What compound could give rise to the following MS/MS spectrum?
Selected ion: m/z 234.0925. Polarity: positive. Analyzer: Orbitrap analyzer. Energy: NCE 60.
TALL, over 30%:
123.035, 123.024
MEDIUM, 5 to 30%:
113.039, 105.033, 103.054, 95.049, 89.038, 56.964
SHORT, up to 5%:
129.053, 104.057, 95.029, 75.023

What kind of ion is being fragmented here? [M+H-H2O]+
Formula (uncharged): C13H14FNO3
Proposed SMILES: O=C(O)C1CCCN(C(=O)c2ccccc2F)C1
